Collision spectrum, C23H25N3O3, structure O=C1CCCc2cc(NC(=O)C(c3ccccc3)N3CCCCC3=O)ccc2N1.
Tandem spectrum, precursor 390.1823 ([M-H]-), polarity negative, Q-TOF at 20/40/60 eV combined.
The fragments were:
peakList = [(81.0348, 12, "C5H5O-"), (83.0503, 24, "C5H7O-"), (157.0411, 3, "C9H5N2O-"), (159.0570, 16, "C9H7N2O-"), (175.0877, 3, "C10H11N2O-"), (188.1088, 9, "C12H14NO-"), (201.0672, 66, "C11H9N2O2-"), (390.1828, 100, "C23H24N3O3-")]
CCS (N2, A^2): 205.9
